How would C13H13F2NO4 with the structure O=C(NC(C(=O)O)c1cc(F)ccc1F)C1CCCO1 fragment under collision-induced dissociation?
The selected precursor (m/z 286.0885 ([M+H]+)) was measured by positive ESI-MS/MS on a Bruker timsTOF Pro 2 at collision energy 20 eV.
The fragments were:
[71.0498,99] = C4H7O+;
[142.0468,91] = C7H6F2N+;
[143.0313,3] = C7H5F2O+;
[171.0255,13] = C8H5F2O2+;
[188.0525,100] = C8H8F2NO2+;
[212.0892,3] = C11H12F2NO+;
[240.0840,27] = C12H12F2NO2+;
[286.0888,8] = C13H14F2NO4+
CCS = 160.1
